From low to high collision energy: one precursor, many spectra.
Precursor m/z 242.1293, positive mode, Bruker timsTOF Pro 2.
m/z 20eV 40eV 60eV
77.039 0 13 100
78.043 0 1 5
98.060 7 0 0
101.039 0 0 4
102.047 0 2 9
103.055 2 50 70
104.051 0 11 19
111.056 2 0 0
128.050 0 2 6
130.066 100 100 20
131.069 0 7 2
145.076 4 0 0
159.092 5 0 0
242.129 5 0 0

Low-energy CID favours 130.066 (C9H8N+), whereas high-energy CID favours 77.039 (C6H5+).
Adduct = [M+H]+
Fragments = 130.066 C9H8N+, 104.051 C7H6N+, 103.055 C8H7+, 77.039 C6H5+
Formula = C14H15N3O
Smiles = Cc1cc(CNCc2ccc(C#N)c(C)c2)no1
